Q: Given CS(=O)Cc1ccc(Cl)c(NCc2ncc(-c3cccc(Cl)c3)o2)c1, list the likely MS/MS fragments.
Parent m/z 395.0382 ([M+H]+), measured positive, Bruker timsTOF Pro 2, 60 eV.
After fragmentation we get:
• (295.0637 71) [C17H12ClN2O+]
• (294.0561 80)
• (277.0532 21) [C17H10ClN2+]
• (267.0685 36) [C16H12ClN2+]
• (266.0601 19)
• (243.0923 21)
• (240.0580 30)
• (231.0924 19)
• (191.0380 24)
• (157.0766 30) [C10H9N2+]
• (156.0687 21) [C10H8N2+]
• (155.0612 41) [C10H7N2+]
• (140.0270 20) [C7H7ClN+]
• (138.9953 45)
• (137.0159 100) [C8H6Cl+]
• (131.0617 90)
• (130.0636 76) [C9H8N+]
• (129.0580 51) [C9H7N+]
• (111.0004 39)
• (102.0468 19)
Ion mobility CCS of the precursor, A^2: 188.8
